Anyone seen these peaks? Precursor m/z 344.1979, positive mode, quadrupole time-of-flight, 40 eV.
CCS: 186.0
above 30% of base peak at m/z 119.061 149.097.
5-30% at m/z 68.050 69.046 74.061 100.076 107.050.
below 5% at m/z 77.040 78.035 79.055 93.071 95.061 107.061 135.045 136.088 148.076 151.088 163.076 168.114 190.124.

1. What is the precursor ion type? [M+H]+
2. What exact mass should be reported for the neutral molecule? 343.1896
3. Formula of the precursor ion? C19H26N3O3+
4. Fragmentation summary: 149.097 C10H13O+, 119.061 C7H7N2+, 69.046 C3H5N2+
5. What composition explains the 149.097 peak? C10H13O+
6. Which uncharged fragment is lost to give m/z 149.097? C9H13N3O2
7. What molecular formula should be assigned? C19H25N3O3
8. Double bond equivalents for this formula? 9
9. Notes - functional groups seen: amide; methoxy; benzene ring; pyrrolidine; imidazole
10. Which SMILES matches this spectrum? CCCOc1cccc(CC(=O)N2CC(OC)CC2c2ncc[nH]2)c1
